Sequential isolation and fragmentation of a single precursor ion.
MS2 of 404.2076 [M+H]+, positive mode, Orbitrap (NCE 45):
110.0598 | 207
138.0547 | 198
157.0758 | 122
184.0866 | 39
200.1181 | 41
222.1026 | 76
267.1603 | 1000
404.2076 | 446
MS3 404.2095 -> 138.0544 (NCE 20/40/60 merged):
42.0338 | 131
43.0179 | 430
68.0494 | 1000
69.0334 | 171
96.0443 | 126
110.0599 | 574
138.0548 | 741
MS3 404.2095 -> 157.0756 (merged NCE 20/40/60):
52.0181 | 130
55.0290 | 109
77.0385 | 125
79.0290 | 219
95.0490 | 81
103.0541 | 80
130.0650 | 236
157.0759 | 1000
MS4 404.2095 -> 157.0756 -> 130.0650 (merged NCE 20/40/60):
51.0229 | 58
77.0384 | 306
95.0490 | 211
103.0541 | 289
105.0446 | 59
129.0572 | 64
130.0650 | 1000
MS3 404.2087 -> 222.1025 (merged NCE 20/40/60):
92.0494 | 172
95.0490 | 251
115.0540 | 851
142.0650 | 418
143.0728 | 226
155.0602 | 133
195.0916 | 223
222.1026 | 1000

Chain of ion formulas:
C23H26N5O2+ -(C16H18N4)-> C7H8NO2+
C23H26N5O2+ -(C13H17N3O2)-> C10H9N2+ -(CHN)-> C9H8N+
C23H26N5O2+ -(C9H14N2O2)-> C14H12N3+
FORMULA	C23H25N5O2
SMILES	Cc1noc(C)c1CC(=O)N1CC2CN(c3ccc(-c4ccccc4)nn3)CC2C1
